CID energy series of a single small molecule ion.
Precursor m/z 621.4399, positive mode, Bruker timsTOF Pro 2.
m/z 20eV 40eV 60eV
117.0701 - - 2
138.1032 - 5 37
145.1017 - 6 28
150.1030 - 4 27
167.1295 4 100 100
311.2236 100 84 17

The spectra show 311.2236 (C19H27N4+) as the strongest signal at low energy, with 167.1295 (C8H15N4+) taking its place at high energy.
1. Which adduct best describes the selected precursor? [2M+H]+
2. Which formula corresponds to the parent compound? C19H26N4
3. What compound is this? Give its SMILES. c1ccc2c(c1)CCCCC2NCc1nnc2n1CCCCC2
